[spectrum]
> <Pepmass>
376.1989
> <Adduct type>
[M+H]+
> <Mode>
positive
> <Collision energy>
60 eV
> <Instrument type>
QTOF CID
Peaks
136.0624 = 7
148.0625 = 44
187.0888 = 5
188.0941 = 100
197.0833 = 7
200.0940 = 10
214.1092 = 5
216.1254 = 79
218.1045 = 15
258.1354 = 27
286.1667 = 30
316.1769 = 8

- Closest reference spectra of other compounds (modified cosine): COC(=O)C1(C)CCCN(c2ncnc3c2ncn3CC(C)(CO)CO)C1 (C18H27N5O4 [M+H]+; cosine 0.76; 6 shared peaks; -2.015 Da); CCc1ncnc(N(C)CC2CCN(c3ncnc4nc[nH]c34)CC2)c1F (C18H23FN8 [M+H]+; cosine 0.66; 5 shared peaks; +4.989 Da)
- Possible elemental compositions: C13H28F3N5O2S (+0.1 ppm), C18H25N5O4 (+2.6 ppm), C16H30FN5S2 (-2.8 ppm), C20H32Cl2FN (+5.4 ppm), C15H29N5O4S (-6.4 ppm); 56 CHNOPSFCl formulas within 10 ppm
- Candidate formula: C18H25N5O4
- Which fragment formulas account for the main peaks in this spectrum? 286.1667 C15H20N5O+; 258.1354 C13H16N5O+; 216.1254 C11H14N5+; 188.0941 C9H10N5+; 148.0625 C6H6N5+
- Hallmark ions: 136.0624 = protonated adenine
- Determine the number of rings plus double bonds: 9
- Resolved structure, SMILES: COC(=O)C1(C)CCCN(c2ncnc3c2ncn3CC2(CO)COC2)C1
